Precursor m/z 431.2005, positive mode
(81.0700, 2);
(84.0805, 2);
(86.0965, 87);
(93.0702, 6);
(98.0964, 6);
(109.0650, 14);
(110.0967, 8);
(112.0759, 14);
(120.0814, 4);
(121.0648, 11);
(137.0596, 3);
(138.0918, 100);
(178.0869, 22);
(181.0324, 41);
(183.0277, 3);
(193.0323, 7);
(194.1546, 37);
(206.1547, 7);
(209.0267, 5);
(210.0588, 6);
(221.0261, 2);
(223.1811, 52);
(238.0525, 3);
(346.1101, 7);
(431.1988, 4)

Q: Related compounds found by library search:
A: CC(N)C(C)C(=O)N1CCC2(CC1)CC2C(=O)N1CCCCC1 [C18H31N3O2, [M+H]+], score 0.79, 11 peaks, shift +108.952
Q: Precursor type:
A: [M+H]+
Q: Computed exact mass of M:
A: 430.1926
Q: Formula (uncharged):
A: C23H30N2O4S
Q: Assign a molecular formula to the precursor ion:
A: C23H31N2O4S+
Q: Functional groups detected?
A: amide; thioether; benzene ring; piperidine
Q: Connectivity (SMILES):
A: O=C(CSc1ccc2c(c1)OCCO2)N1CCC2(CC1)CC2C(=O)N1CCCCC1
Q: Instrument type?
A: Bruker timsTOF Pro 2
Q: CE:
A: 40 eV
Q: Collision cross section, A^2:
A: 196.5
